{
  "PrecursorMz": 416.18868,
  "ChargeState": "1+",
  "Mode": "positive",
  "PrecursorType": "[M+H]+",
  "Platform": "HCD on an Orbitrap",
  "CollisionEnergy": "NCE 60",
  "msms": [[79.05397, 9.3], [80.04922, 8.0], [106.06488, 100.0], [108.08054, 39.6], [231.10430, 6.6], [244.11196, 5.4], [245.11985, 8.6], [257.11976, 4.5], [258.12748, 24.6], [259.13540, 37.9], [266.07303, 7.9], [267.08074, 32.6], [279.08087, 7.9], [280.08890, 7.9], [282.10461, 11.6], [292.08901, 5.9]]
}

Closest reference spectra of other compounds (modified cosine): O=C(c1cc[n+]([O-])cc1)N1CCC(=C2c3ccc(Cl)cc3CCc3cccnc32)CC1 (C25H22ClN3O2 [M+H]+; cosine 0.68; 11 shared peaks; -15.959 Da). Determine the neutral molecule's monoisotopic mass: 415.1815. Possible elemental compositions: C26H26ClN3 (-0.3 ppm), C12H25F3N9O2P (-1.7 ppm), C17H32Cl2FN3O3 (+2.2 ppm), C23H27ClFN3O (-3.0 ppm), C13H30N5O8P (-4.3 ppm); 56 CHNOPSFCl formulas within 5 ppm. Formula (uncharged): C26H26ClN3. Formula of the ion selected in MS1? C26H27ClN3+. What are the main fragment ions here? 267.08074 C17H14ClN+, 259.13540 C19H17N+, 258.12748 C19H16N+, 108.08054 C7H10N+, 106.06488 C7H8N+. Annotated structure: C1(=C2c3ccc(Cl)cc3CCc3cccnc32)CCN(Cc2cncc(C)c2)CC1. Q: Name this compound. Rupatadine.
